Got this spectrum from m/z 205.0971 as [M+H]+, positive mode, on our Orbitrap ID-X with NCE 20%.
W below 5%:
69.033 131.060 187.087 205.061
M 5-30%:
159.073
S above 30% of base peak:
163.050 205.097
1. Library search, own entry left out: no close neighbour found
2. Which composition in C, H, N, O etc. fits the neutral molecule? C11H12N2O2
3. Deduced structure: CC(C)n1cnc2cc(C(=O)O)ccc21
